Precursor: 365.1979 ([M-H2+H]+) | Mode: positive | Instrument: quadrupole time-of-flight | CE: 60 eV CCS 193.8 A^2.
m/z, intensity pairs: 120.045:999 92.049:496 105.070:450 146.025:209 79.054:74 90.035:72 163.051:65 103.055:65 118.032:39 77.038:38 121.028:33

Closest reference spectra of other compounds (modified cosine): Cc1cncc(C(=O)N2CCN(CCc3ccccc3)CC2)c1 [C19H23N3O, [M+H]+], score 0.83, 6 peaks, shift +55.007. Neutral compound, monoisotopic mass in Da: 366.2056. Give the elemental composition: C21H26N4O2. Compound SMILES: NC(=O)Nc1ccc(C(=O)NCC2CCN(CCc3ccccc3)C2)cc1.
